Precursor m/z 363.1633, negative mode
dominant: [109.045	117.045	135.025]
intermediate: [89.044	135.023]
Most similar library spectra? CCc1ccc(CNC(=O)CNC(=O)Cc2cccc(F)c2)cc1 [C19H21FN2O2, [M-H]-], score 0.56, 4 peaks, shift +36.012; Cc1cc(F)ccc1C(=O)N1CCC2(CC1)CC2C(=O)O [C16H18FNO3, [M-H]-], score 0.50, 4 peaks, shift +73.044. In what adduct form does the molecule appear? [M-H]-. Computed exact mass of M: 364.1699. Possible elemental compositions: C21H21FN4O (+1.7 ppm), C20H25FO5 (+5.4 ppm), C16H28O9 (-7.6 ppm); 66 CHNOPSFCl formulas within 10 ppm. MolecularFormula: C21H21FN4O. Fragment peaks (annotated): 135.025 C8H4FO-, 117.045 C7H5N2-, 109.045 C7H6F-. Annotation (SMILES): O=C(Cc1ccc(F)cc1)Nc1ccc(-c2nnc3n2CCCCC3)cc1. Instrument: Bruker timsTOF Pro 2. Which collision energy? 60 eV. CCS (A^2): 201.6.
